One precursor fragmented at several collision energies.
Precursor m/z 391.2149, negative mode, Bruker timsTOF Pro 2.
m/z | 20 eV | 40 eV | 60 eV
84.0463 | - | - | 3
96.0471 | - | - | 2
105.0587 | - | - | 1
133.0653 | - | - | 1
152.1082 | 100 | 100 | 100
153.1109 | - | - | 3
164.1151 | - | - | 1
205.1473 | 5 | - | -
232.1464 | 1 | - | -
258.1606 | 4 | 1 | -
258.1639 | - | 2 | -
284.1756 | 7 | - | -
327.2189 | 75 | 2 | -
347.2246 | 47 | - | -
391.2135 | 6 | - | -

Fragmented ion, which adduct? [M-H]-
What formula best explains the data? C20H29FN4O3
Predicted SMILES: CN(CC1CC(F)CN1Cc1cnn(C)c1)C(=O)C1(C(=O)O)CC2CCC1C2
